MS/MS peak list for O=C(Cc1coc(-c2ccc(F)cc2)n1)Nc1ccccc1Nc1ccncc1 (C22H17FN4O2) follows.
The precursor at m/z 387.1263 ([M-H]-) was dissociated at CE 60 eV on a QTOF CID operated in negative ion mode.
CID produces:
- above 30% of base peak: 184.088 [C11H10N3-]
- 5-30%: 90.035 [C6H4N-]
- below 5%: 118.030 [C7H4NO-], 131.057, 131.062, 141.046, 150.104, 210.068 [C12H8N3O-]
Collision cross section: 202.2
